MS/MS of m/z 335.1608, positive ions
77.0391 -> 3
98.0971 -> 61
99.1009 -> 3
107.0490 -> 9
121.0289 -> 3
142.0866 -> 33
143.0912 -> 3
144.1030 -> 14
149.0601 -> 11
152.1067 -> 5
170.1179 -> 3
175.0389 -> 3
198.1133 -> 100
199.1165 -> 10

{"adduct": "[M+H]+", "formula": "C17H22N2O5", "smiles": "C(N)(=O)c1ccc(OCCC(=O)N2CCCC(C)C2C(=O)O)cc1", "instrument": "Bruker timsTOF Pro 2", "collision_energy": "40 eV", "ccs": "168.7"}
